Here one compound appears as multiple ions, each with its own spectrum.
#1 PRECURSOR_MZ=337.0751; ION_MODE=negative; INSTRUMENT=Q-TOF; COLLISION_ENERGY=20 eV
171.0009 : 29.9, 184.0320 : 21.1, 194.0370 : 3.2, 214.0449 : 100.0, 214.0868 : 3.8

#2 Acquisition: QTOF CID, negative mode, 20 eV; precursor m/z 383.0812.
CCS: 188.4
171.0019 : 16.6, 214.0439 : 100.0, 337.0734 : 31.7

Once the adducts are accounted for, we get 338.0824 from 337.0751 as [M-H]-; 338.0830 from 383.0812 as [M+HCOO]-.
{"formula": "C16H16ClFN2O3", "fragments": "from the [M-H]- precursor, 214.0449 C10H10ClFNO-; 194.0370 C10H9ClNO-; 184.0320 C9H8ClFN-", "name": "2-(3-chloro-4-fluorophenyl)-N-[(furan-2-yl)methyl]morpholine-4-carboxamide", "smiles": "c1ccoc1CNC(=O)N1CCOC(c2ccc(F)c(Cl)c2)C1"}
